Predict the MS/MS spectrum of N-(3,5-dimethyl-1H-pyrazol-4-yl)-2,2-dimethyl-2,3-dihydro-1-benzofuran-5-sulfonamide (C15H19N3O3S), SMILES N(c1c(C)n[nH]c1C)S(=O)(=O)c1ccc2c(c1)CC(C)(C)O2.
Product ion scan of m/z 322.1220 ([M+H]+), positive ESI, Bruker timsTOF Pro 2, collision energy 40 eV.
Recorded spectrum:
110.0720 ... 100 (C5H8N3+), 111.0795 ... 55, 195.0480 ... 47 (C10H11O2S+), 70.0532 ... 31, 322.1226 ... 25 (C15H20N3O3S+), 147.0813 ... 11 (C10H11O+), 163.0760 ... 7, 146.0734 ... 5, 174.0341 ... 4, 119.0863 ... 3 (C9H11+), 91.0550 ... 2 (C7H7+), 153.0015 ... 2 (C7H5O2S+)
